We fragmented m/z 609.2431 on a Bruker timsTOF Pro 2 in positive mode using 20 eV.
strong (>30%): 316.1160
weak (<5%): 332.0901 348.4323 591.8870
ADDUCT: [2M+Na]+
NEUTRAL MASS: 293.1263
FORMULA: C15H19NO5
FRAGMENTS: 316.1160 C15H19NNaO5+
